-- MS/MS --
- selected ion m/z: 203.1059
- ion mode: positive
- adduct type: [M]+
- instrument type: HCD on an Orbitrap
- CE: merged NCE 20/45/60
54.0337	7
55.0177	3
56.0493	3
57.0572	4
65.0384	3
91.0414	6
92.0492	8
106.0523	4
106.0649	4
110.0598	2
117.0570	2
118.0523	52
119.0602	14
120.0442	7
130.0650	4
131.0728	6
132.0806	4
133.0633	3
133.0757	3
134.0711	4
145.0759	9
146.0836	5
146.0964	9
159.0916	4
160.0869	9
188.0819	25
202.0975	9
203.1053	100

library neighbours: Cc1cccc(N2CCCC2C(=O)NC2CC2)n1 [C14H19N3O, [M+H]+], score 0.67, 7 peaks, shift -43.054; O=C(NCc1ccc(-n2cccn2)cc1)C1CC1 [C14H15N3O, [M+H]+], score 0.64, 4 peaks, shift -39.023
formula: C11H13N3O
fragments: 202.0975 C11H12N3O+, 188.0819 C10H10N3O+, 160.0869 C9H10N3+, 146.0964 C10H12N+, 145.0759 C9H9N2+, 119.0602 C7H7N2+, 118.0523 C7H6N2+, 92.0492 C6H6N+
smiles: c1cc(C2=NNC(=O)CC2C)ccc1N
